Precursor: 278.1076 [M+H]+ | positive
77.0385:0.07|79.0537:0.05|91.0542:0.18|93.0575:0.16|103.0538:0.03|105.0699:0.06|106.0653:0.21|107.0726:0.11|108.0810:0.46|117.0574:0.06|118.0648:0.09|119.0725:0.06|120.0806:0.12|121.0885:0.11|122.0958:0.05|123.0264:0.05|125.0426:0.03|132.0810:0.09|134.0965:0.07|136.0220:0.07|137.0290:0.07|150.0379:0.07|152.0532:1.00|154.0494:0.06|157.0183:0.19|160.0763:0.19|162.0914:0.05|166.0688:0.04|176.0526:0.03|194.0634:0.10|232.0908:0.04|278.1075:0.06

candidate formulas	C8H18ClF2N3O3 (-0.5 ppm), C9H16FN5O2S (-2.0 ppm), C12H15N5OS (+2.1 ppm), C11H17ClFN3O2 (+3.6 ppm), C11H19NO5S (+7.0 ppm); 24 CHNOPSFCl formulas within 10 ppm
formula	C12H15N5OS
precursor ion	C12H16N5OS+
rdbe	8
smiles	Cc1cccc(NC(=O)CSc2nnnn2C)c1C
name	N-(2,3-dimethylphenyl)-2-[(1-methyl-1H-1,2,3,4-tetrazol-5-yl)sulfanyl]acetamide
instrument	Bruker timsTOF Pro 2
collision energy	20/40/60 eV combined
ccs	162.0
